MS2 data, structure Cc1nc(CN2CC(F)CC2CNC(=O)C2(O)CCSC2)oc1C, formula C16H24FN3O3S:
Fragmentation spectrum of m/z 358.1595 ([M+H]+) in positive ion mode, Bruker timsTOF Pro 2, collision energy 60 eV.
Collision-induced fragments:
mz,intensity,formula
110.060,100,C6H8NO+
94.065,29,C6H8N+
102.072,24,C5H9FN+
114.072,23,C6H9FN+
82.065,15,C5H8N+
69.034,13,C4H5O+
103.021,8,C4H7OS+
85.011,5,C4H5S+
157.077,5,C7H10FN2O+
111.092,4,C6H11N2+
113.006,4,C5H5OS+
80.049,4,C5H6N+
131.098,3,C6H12FN2+
68.050,3,C4H6N+
87.026,2,C4H7S+
